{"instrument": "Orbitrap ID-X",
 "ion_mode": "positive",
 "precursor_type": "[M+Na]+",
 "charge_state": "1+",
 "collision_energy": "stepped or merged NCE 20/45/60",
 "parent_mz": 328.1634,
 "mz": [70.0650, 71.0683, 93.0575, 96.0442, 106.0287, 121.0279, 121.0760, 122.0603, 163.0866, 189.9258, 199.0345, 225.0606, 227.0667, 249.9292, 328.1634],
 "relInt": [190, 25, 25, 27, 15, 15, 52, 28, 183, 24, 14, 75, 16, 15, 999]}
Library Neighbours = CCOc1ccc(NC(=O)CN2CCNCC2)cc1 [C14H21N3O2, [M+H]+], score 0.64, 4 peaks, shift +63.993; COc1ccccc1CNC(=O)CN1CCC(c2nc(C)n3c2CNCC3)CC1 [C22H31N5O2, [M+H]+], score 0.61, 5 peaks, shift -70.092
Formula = C16H23N3O3
Fragments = 163.0866 C9H11N2O+, 121.0760 C7H9N2+, 70.0650 C4H8N+
Rdbe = 7
